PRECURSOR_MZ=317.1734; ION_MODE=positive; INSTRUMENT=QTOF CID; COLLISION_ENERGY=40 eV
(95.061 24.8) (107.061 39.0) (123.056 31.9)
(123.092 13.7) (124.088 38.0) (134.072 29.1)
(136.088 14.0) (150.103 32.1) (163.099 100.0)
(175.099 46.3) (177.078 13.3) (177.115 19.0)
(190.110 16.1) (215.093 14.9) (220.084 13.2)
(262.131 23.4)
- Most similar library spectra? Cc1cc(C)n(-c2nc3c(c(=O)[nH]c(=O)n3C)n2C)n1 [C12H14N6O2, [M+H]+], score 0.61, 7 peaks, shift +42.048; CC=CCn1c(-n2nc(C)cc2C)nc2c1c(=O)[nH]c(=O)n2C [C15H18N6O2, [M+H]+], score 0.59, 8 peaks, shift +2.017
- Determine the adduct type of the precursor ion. [M+H]+
- Which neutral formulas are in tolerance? C9H26Cl2N8 (+1.2 ppm), C15H20N6O2 (+4.3 ppm), C12H26F2N2O3S (+9.2 ppm); 28 CHNOPSFCl formulas within 10 ppm
- Top-ranked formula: C15H20N6O2
- Major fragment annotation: 175.099 C9H11N4+, 163.099 C8H11N4+, 95.061 C5H7N2+
- 2D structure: CCn1c(=O)c2c(nc(-n3nc(C)cc3C)n2CC)n(C)c1=O
